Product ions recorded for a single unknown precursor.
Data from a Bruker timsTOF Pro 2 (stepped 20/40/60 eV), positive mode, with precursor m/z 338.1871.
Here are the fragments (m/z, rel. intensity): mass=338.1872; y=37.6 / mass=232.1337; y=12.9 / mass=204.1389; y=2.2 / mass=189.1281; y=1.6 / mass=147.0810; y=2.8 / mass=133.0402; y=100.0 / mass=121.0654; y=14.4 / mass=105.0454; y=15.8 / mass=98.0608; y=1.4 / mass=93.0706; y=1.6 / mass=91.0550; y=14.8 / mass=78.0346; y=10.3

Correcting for [M+H]+, the parent compound comes out at 338.1871 - 1.0073 = 337.1798 Da.
30 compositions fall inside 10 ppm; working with C20H23N3O2 (+2.4 ppm; RDBE 11).
Diagnostic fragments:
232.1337 C14H18NO2+, loss of C6H6N2
133.0402 C7H5N2O+, loss of C13H19NO
121.0654 C8H9O+, loss of C12H15N3O
105.0454 C6H5N2+, loss of C14H19NO2
91.0550 C7H7+, loss of C13H17N3O2; benzyl/tropylium
78.0346 C5H4N+, loss of C15H20N2O2
Bond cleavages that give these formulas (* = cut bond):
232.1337 *C(=O)N1CCCC(Cc2ccccc2OC)C1
133.0402 *C(=O)c1cc(C#N)cn1C
121.0654 *Cc1ccccc1OC
105.0454 *c1cc(C#N)cn1C
This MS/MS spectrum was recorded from N#Cc1cc(C(=O)N2CCCC(Cc3ccccc3OC)C2)n(C)c1, which has the formula C20H23N3O2.
